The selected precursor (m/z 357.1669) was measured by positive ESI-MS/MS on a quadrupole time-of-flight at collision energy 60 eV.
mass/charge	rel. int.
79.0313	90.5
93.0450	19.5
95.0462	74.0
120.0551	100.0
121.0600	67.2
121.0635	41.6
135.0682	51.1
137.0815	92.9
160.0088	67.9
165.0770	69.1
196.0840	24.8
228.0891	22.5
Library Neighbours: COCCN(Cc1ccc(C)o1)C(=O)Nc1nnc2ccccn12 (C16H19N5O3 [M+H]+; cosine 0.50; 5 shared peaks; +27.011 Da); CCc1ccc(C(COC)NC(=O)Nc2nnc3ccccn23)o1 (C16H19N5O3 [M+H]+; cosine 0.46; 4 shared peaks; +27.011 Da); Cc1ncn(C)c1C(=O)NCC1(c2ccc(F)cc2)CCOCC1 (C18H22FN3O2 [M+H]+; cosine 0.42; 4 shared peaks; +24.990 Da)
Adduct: [M+NH4]+
Neutral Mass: 339.1331
Candidate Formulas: C17H17N5O3 (-0.2 ppm), C16H21NO7 (+3.8 ppm), C15H14FN9 (-7.5 ppm), C11H21F4NO6 (+7.6 ppm), C17H17F4N3 (-8.2 ppm); 45 CHNOPSFCl formulas within 10 ppm
Formula: C17H17N5O3
Fragments: 165.0770 C7H9N4O+, 137.0815 C6H9N4+, 135.0682 C6H7N4+, 120.0551 C6H6N3+, 93.0450 C5H5N2+
Rdbe: 12
Groups: amide, lactam, benzene ring, piperazine, pyrazole
Smiles: Cn1cc(C(=O)N2CCNC(=O)C2Cc2nc3ccccc3o2)cn1
Name: 3-[(1,3-benzoxazol-2-yl)methyl]-4-(1-methyl-1H-pyrazole-4-carbonyl)piperazin-2-one
